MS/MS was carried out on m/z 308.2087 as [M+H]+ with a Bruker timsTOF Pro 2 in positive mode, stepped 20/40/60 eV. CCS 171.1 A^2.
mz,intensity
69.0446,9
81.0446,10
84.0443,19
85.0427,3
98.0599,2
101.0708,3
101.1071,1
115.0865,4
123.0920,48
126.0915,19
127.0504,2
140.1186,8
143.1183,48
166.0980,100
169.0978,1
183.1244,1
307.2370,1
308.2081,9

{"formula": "C15H25N5O2", "name": "1-[2-methyl-3-(1H-pyrazol-1-yl)propyl]-3-[5-oxo-1-(propan-2-yl)pyrrolidin-3-yl]urea", "smiles": "CC(CNC(=O)NC1CC(=O)N(C(C)C)C1)Cn1cccn1"}
